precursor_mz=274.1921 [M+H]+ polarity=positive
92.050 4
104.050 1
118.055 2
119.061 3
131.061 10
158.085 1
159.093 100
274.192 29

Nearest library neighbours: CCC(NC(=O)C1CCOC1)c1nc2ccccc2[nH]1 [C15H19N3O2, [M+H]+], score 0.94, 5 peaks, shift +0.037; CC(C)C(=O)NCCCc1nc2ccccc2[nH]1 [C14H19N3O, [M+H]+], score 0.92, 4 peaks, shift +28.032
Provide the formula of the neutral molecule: C16H23N3O
Parent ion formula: C16H24N3O+
Assign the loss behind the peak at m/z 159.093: C6H13NO
Count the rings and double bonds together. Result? 7
Proposed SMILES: CC1CN(CCCc2nc3ccccc3[nH]2)CC(C)O1
Instrument: Bruker timsTOF Pro 2
CE: stepped 20/40/60 eV
Collision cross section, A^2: 165.5
